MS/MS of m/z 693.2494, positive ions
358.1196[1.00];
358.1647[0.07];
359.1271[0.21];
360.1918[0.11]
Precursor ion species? [2M+Na]+. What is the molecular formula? C16H21N3O3S. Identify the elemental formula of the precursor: C32H42N6NaO6S2+. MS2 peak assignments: 358.1196 C16H21N3NaO3S+. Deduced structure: Cc1cc(C(=O)NC(C)CS(=O)(=O)c2ccc(C)cc2)n(C)n1. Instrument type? Bruker timsTOF Pro 2. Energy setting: 60 eV. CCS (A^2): 265.0.
